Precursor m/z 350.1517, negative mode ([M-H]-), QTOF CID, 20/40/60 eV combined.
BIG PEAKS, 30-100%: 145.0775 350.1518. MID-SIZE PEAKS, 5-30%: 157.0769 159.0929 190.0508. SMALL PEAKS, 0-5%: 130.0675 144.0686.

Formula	C20H21N3O3
Groups	ester, amide, methoxy, benzene ring, imidazole
Smiles	COC(=O)c1ccc(CNC(=O)Cn2cnc3cc(C)c(C)cc32)cc1
